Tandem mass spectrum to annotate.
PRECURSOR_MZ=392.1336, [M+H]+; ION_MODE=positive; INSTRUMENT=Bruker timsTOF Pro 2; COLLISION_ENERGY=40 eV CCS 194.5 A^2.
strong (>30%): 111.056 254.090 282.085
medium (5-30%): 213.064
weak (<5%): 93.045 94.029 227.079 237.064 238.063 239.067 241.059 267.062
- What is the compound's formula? C18H16F3N5O2
- Best-matching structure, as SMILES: Cc1nn(-c2ccc(C(F)(F)F)cn2)c(C)c1CC(=O)Nc1ncccc1O
